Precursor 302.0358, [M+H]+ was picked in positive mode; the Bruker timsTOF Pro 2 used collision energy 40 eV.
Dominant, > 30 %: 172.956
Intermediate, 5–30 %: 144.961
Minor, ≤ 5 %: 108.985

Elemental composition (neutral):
C13H13Cl2NO3
Formula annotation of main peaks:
172.956 C7H3Cl2O+; 144.961 C6H3Cl2+
Report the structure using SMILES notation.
O=C(O)C1CCCN(C(=O)c2c(Cl)cccc2Cl)C1
